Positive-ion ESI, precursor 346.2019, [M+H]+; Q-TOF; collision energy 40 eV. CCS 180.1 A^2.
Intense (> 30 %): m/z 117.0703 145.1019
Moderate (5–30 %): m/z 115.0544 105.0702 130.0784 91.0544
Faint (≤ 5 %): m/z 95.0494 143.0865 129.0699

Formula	C20H27NO4
Smiles	C1COCCC1C(CNC(=O)C1(c2ccccc2C)CCC1)C(=O)O
